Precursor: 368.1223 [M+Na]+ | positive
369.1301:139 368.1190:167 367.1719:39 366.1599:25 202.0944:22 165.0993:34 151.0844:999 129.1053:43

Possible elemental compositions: C17H19N3O5 (+1.8 ppm), C14H23ClF3NO3 (+3.5 ppm), C9H24ClN7O3S (-5.5 ppm), C21H19N3S (+9.0 ppm), C22H19NO3 (-9.9 ppm); 64 CHNOPSFCl formulas within 10 ppm. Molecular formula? C17H19N3O5. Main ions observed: 165.0993 C7H14N2NaO+, 151.0844 C6H12N2NaO+. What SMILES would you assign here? CC(=O)NCCN(C(=O)c1ccc(-c2cnco2)cc1)C(C)C(=O)O. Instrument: Bruker timsTOF Pro 2. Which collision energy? 20 eV. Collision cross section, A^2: 192.4.
